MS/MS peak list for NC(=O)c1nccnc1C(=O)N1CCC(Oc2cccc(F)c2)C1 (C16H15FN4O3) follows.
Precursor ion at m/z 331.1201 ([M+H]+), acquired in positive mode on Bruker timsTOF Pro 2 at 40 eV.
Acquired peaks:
137.040|100,109.045|77,162.031|49,314.094|46,175.074|33,150.031|24,202.062|20,165.072|16,203.070|15,147.043|14,79.030|14,174.067|12,132.021|11,125.041|11,158.071|10,119.049|6,107.024|5,180.046|4,147.059|4,135.019|4
Collision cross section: 261.7
